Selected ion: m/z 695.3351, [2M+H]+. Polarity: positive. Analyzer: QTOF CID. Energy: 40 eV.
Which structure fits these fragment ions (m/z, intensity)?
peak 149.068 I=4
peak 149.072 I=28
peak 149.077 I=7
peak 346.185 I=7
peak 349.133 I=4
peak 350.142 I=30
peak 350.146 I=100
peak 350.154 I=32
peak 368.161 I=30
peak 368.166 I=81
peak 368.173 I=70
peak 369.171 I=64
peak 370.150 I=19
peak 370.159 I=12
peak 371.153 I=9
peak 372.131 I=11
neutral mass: 347.1634
formula: C21H21N3O2
groups: amide; benzene ring; pyridine
smiles: Cc1cccc(N(C)C(=O)Cc2cccc(OCc3cccnc3)c2)n1
